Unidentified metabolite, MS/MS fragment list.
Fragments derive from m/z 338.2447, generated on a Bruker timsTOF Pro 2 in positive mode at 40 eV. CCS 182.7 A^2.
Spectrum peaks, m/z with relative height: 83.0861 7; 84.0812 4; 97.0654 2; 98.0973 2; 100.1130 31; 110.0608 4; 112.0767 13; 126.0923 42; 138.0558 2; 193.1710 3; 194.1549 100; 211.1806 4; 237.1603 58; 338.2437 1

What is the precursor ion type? [M+H]+. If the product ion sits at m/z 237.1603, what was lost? C5H11NO. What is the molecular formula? C18H31N3O3. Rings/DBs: 5. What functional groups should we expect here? amide, urea, piperidine. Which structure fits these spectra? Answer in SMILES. CC1CCN(C(=O)C2CCN(C(=O)NCC3CCCO3)CC2)CC1.
